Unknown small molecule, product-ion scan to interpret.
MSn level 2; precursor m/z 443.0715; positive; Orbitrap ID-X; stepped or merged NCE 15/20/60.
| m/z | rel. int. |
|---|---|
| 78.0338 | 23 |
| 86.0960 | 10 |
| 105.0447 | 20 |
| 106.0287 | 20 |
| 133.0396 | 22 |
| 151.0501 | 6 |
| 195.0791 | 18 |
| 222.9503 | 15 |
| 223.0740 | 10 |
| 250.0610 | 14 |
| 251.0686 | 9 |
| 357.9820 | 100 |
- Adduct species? [M+H]+
- Formula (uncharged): C20H19BrN4O3
- Elucidated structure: O=C(Cn1cc(-c2nc(-c3cccc(Br)c3)no2)ccc1=O)NC1CCCC1
